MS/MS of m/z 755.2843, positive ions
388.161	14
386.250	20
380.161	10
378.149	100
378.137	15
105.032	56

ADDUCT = [2M+H]+
NEUTRAL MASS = 377.1376
FORMULA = C21H19N3O4
DIAGNOSTIC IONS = 105.032 = benzoyl
SMILES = O=C(CN1C(=O)c2ccccc2C1=O)N1CCN(C(=O)c2ccccc2)CC1
INSTRUMENT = Bruker timsTOF Pro 2
COLLISION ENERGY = 40 eV
CCS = 264.7
